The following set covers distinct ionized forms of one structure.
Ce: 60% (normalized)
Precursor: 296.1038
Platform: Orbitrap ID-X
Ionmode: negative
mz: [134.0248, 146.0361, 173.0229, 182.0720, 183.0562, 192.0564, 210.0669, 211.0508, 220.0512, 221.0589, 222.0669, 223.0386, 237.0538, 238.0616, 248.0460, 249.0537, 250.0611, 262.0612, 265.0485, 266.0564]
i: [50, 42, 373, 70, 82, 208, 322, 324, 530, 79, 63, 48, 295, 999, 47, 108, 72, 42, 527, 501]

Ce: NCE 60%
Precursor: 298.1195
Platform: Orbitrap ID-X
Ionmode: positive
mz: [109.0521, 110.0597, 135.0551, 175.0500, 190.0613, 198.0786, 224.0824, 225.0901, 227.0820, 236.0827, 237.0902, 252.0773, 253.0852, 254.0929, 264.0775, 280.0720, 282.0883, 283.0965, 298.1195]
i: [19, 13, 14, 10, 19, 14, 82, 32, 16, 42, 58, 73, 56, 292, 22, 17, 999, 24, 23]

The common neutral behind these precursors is 297.1111 from 296.1038 as [M-H]-, 297.1122 from 298.1195 as [M+H]+.
- Composition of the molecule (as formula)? C16H15N3O3
- MS2 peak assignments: from the [M+H]+ precursor, 282.0883 C15H12N3O3+, 254.0929 C14H12N3O2+, 252.0773 C14H10N3O2+, 236.0827 C14H10N3O+, 224.0824 C13H10N3O+
- Ontology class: Benzodiazines
- Translate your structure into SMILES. COc1cc2ncnc(Nc3ccc(O)cc3)c2cc1OC
- Proper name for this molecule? JANEX-1
